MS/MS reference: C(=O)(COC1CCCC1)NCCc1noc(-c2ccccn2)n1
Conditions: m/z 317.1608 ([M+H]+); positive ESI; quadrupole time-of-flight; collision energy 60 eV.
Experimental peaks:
strong (>30%): 78.034 [C5H4N+]
medium (5-30%): 105.045 106.029
weak (<5%): 162.066 [C8H8N3O+] 173.082 [C9H9N4+] 174.067 [C9H8N3O+]
Collision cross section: 179.0
